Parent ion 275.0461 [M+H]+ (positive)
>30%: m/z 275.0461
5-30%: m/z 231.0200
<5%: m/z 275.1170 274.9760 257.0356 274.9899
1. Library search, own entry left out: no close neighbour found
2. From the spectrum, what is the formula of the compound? C11H9F3N2OS
3. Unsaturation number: 7
4. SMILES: OC1CN(c2nc3cc(C(F)(F)F)ccc3s2)C1
5. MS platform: Orbitrap ID-X
6. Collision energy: 20% (normalized)
